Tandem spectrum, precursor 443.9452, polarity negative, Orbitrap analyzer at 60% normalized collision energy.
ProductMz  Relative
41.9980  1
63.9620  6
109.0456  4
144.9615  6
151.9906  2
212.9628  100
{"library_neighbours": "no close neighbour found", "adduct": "[M-H]-", "candidate_formulas": "C16H10Cl2FN3O3S2 (0.0 ppm), C16HClF5N3O5 (0.0 ppm), C18H9ClN3O3PS2 (+3.0 ppm), C14HCl2F4N7O2 (+4.5 ppm), C9H12ClF3N3O6PS2 (-4.7 ppm); 116 CHNOPSFCl formulas within 5 ppm", "formula": "C16H10Cl2FN3O3S2", "fragments": "144.9615 C6H3Cl2-, 109.0456 C7H6F-, 63.9620 O2S-", "smiles": "O=C(Nc1nnc(S(=O)(=O)Cc2ccccc2F)s1)c1ccc(Cl)cc1Cl"}
